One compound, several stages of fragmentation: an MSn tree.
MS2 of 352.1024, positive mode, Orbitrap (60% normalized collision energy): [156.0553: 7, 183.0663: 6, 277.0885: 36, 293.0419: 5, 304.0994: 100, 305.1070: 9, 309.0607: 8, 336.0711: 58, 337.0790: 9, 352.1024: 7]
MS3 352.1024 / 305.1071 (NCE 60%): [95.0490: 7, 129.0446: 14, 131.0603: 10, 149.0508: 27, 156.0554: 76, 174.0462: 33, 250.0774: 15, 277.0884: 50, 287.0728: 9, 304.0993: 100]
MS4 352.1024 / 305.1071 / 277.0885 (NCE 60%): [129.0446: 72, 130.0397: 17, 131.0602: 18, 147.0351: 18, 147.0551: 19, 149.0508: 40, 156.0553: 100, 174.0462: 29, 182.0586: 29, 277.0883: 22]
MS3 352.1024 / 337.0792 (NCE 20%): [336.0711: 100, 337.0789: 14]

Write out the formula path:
C18H15FN5S+, minus CH3S gives C17H12FN5+, minus CH2N gives C16H10FN4+
C18H15FN5S+, minus CH3 gives C17H12FN5S+
- Which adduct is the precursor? [M+H]+
- Which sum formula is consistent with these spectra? C18H14FN5S
- What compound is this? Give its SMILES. c1(Nc2ccc(F)cc2)ncnc2c1c(SC)nn2-c1ccccc1
